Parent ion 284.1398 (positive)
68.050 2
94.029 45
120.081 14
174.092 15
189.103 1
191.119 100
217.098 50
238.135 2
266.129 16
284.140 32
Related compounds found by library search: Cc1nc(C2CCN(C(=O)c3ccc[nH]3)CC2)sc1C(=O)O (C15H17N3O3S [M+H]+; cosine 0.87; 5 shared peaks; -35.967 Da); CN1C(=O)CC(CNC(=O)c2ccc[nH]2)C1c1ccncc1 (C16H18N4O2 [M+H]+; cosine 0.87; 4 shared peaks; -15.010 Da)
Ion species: [M+H]+
Proposed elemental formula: C16H17N3O2
Mass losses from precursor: H2O (water) to 266.129
Any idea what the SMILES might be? CC1CC(NC(=O)c2ccc[nH]2)C(=O)N1c1ccccc1
Instrument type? Bruker timsTOF Pro 2
Collision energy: 20 eV
CCS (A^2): 166.4
